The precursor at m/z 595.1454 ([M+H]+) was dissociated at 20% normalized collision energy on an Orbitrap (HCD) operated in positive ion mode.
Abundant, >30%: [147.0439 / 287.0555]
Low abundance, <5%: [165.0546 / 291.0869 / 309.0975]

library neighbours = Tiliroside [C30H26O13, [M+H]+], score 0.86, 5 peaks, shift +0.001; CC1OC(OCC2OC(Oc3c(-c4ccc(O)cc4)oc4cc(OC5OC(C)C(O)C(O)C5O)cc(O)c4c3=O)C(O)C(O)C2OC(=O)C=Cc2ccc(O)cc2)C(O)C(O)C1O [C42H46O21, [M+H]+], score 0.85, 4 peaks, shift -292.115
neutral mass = 594.1373
formula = C30H26O13
rdbe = 18
smiles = O=C(C=Cc1ccc(O)cc1)OCC1OC(Oc2ccc3c(=O)cc(-c4ccc(O)c(O)c4)oc3c2O)C(O)C(O)C1O
